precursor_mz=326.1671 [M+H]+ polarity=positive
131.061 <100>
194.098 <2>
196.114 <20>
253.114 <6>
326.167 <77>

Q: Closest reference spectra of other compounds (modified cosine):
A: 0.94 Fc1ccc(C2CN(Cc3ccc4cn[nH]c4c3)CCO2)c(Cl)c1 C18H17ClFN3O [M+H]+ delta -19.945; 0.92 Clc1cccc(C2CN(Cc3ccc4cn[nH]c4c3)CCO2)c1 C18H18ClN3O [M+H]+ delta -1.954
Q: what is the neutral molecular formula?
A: C19H20FN3O
Q: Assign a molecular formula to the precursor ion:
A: C19H21FN3O+
Q: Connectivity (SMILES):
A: c12ccc(CN3CCOC(c4ccc(F)c(C)c4)C3)cc1[nH]nc2
Q: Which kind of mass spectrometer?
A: Bruker timsTOF Pro 2
Q: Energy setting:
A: 20 eV
Q: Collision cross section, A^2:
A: 185.5
